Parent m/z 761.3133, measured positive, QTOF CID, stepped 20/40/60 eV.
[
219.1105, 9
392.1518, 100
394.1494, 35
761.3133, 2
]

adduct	[2M+Na]+
formula	C18H25ClFN3O2
smiles	CN(Cc1c(F)cccc1Cl)C(=O)NCCC(=O)NC1CCCCC1
